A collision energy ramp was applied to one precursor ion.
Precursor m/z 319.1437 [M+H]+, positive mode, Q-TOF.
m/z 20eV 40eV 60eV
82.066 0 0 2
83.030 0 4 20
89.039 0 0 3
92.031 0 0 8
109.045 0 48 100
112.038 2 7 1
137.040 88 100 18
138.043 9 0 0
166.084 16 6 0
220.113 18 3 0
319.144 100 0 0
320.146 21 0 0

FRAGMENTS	220.113 C13H15FNO+; 166.084 C7H11F3N+; 137.040 C8H6FO+
FORMULA	C15H18F4N2O
SMILES	C(N1CCC(NC(=O)c2cc(F)ccc2C)CC1)C(F)(F)F
